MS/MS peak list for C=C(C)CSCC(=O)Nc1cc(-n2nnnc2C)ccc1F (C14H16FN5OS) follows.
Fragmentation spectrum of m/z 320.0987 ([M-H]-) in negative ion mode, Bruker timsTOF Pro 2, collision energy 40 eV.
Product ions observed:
m/z	216.024	202.008	192.069	190.041	188.028	185.060	184.052	172.052	164.063	163.055	156.056	149.052	149.040	146.049	144.057	143.049
norm. int.	316	167	956	126	113	114	111	331	324	377	74	270	999	220	287	96
ann	-	-	C8H7FN5-	-	-	-	-	-	-	-	-	-	-	-	C8H6N3-	-
CCS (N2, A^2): 174.3
